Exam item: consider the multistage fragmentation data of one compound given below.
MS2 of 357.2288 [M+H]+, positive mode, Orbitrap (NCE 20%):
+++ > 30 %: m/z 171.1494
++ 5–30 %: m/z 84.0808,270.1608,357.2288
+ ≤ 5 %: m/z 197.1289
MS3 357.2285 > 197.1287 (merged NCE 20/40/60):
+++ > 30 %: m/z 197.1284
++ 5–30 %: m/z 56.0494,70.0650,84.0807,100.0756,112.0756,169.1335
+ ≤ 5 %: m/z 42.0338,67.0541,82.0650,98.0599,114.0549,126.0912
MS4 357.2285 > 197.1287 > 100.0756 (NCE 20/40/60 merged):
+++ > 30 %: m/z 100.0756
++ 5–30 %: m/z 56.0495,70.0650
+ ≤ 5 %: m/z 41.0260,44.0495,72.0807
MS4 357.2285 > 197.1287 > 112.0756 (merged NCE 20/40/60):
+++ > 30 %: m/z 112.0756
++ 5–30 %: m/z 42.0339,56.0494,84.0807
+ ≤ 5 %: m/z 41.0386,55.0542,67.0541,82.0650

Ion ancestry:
C20H29N4O2+ -(C10H12N2)-> C10H17N2O2+ -(C5H7NO)-> C5H10NO+
C20H29N4O2+ -(C10H12N2)-> C10H17N2O2+ -(C4H7NO)-> C6H10NO+
1. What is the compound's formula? C20H28N4O2
2. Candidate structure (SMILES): O=C(NCCc1c[nH]c2ccccc12)N1CCCC1CN1CCOCC1
